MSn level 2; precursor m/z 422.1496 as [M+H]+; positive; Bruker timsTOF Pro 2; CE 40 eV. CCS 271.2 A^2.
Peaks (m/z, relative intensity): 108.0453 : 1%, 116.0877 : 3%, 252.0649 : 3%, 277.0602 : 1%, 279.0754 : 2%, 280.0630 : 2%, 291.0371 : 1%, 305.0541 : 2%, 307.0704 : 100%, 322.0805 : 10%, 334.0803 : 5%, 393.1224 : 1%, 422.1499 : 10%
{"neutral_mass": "421.1413", "precursor_ion": "C21H20F4N3O2+", "fragments": "334.0803 C16H11F3N3O2+, 322.0805 C15H11F3N3O2+, 307.0704 C15H10F3N2O2+", "formula": "C21H19F4N3O2", "rdbe": "12", "groups": "amide; benzene ring; pyridine; piperidine; trifluoromethyl", "smiles": "Cc1noc2nc(-c3cccc(C(F)(F)F)c3)cc(C(=O)N3CCCC(CF)C3)c12"}
